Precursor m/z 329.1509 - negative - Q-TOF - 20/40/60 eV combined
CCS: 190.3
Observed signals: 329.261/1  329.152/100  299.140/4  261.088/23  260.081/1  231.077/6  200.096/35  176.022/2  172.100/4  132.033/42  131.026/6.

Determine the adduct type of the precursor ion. [M-H]-
Write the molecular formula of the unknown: C18H22N2O4
What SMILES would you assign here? c1(=O)[nH]c2cc(C(=O)OCC3(C)COC3)ccc2n1C1CCCC1
